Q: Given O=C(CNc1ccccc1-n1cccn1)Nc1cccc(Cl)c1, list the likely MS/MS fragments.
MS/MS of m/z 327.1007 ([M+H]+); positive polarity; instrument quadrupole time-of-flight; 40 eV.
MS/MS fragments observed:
Product m/z	INTENSITY	annotation
118.065	0.039	C8H8N+
119.061	0.058	C7H7N2+
131.061	0.090	C8H7N2+
132.069	0.577	C8H8N2+
143.061	0.061	C9H7N2+
145.076	0.443	C9H9N2+
155.061	0.244	C10H7N2+
159.079	0.045
160.087	0.045	C9H10N3+
171.079	0.056
172.087	1.000	C10H10N3+
CCS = 177.1
